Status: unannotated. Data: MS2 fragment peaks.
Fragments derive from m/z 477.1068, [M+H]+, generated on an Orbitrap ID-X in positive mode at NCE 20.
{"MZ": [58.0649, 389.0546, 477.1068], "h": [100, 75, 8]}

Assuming [M+H]+, what neutral mass results? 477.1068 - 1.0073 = 476.0995 Da.
Elemental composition C18H22F2N4O5S2 (-0.9 ppm, RDBE 9), picked from 225 formulas within 5 ppm.
Fragment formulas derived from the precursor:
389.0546 C14H15F2N4O3S2+, loss of C4H8O2
58.0649 C3H8N+, loss of C15H15F2N3O5S2
Fragment-to-structure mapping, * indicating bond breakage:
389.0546 *Oc1cc(NS(=O)(=O)N2CCC2)nc(SCc2cccc(F)c2F)n1
58.0649 *N1CCC1
Taken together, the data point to CC(Oc1cc(NS(=O)(=O)N2CCC2)nc(SCc2cccc(F)c2F)n1)C(O)CO (C18H22F2N4O5S2).
